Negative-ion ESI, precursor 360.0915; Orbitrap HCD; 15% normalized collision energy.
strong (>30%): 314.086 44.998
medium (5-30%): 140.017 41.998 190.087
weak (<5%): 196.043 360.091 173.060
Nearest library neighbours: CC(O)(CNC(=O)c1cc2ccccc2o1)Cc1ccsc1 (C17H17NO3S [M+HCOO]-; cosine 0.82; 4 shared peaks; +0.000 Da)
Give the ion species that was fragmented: [M+HCOO]-
Candidate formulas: C17H17NO3S (+1.2 ppm), C14H18FNO4S (-2.4 ppm), C18H10FN5 (+4.0 ppm); 23 CHNOPSFCl formulas within 5 ppm
Provide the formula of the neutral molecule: C17H17NO3S
Key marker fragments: 41.998 = cyanate
functional_groups: amide; alcohol; benzene ring; furan; thiophene
Candidate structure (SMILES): O=C(Cc1cccs1)NCCC(O)c1cc2ccccc2o1
